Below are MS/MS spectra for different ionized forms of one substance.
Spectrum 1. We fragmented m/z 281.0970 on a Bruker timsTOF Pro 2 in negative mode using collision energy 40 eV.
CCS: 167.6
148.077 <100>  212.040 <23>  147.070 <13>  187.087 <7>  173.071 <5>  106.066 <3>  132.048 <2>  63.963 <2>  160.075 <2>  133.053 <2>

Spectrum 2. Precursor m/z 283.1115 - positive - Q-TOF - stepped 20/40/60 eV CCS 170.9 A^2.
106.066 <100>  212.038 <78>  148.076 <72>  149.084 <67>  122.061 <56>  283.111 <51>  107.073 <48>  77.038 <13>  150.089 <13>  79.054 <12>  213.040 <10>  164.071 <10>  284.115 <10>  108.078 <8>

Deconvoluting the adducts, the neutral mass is 282.1043 from 281.0970 as [M-H]-; 282.1042 from 283.1115 as [M+H]+.
State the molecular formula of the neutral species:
C13H18N2O3S
What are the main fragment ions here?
from the [M+H]+ precursor, 212.038 C9H10NO3S+; 149.084 C9H11NO+; 148.076 C9H10NO+; 106.066 C7H8N+; 77.038 C6H5+
Can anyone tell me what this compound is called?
N-methyl-N-{4-[(1-methylcyclopropyl)sulfamoyl]phenyl}acetamide
Annotation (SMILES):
CN(C(C)=O)c1ccc(S(=O)(=O)NC2(C)CC2)cc1
